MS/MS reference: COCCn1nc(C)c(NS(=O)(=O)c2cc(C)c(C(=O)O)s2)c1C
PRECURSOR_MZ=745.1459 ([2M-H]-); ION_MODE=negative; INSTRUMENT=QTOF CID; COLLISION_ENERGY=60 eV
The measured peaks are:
'70.996' '2'
'97.012' '3'
'159.965' '17'
'264.118' '27'
'328.079' '100'
